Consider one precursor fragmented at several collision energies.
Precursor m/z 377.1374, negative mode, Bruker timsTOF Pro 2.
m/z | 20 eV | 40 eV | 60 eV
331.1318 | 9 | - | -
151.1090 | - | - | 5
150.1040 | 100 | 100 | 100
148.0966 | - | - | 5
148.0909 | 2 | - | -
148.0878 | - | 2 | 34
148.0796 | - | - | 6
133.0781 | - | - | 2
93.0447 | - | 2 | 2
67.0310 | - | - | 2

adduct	[M+HCOO]-
fragments	150.1040 C8H12N3-; 148.0878 C8H10N3-
formula	C17H21ClN4O
smiles	C1CN(C(=O)NCc2cc(Cl)ccc2C)CCC1c1ccn[nH]1
